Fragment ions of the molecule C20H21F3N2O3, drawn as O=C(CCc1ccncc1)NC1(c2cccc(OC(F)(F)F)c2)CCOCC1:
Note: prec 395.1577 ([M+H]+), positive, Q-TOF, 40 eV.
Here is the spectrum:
(215.068; 100) "C11H10F3O+"
(106.066; 80)
(151.087; 51) "C8H11N2O+"
(175.038; 28) "C8H6F3O+"
(227.069; 16) "C12H10F3O+"
(189.053; 14) "C9H8F3O+"
(201.053; 14) "C10H8F3O+"
(187.037; 11) "C9H6F3O+"
(245.079; 11) "C12H12F3O2+"
(395.158; 8) "C20H22F3N2O3+"
(129.071; 7)
(141.071; 7)
(134.061; 6)
(149.076; 6)
(217.084; 2) "C11H12F3O+"
CCS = 185.1
